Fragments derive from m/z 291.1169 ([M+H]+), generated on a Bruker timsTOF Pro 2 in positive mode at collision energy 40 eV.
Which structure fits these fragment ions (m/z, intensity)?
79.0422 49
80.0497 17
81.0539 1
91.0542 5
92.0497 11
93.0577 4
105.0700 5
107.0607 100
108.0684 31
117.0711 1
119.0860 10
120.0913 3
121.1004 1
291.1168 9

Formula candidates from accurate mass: C11H21ClF2O4 (-0.1 ppm), C10H21F3N2S2 (-0.7 ppm), C9H17F3N2O5 (+2.3 ppm), C15H18N2O2S (+2.5 ppm), C12H17ClF2N4 (-4.7 ppm); 37 CHNOPSFCl formulas within 10 ppm. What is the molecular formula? C15H18N2O2S. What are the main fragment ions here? 108.0684 C6H8N2+; 107.0607 C6H7N2+; 92.0497 C6H6N+; 80.0497 C5H6N+; 79.0422 C5H5N+. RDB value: 8. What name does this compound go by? 2,4,5-trimethyl-N-[(pyridin-3-yl)methyl]benzene-1-sulfonamide. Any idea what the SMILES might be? Cc1cc(C)c(S(=O)(=O)NCc2cccnc2)cc1C.
